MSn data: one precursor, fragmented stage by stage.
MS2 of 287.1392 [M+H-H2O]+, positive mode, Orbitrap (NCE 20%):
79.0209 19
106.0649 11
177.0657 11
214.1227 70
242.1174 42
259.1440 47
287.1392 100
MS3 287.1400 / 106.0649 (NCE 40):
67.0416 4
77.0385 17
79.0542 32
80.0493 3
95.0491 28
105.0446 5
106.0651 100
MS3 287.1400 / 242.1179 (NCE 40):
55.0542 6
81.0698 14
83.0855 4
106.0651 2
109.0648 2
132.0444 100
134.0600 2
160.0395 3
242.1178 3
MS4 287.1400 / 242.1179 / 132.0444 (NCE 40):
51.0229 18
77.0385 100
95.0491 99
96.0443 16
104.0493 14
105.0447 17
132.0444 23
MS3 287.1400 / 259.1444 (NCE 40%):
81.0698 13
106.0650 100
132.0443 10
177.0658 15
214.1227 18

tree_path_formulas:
C16H19N2O3+, minus C9H11NO3 gives C7H8N+
C16H19N2O3+, minus CH3NO gives C15H16NO2+, minus C7H10O gives C8H6NO+
C16H19N2O3+, minus CO gives C15H19N2O2+
Assigned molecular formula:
C16H20N2O4
Suggested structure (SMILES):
NC(=O)Cc1ccc(NC(=O)C2CCCC(C(=O)O)C2)cc1
